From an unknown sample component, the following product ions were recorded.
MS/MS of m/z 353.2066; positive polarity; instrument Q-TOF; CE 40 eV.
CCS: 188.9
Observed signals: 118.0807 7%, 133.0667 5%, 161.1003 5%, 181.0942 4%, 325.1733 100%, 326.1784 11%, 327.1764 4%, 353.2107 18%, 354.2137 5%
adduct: [M+Na]+
formula: C17H26N6O
smiles: CC(C)CC1(C(=O)NCc2nnc3ccc(N(C)C)nn23)CCC1
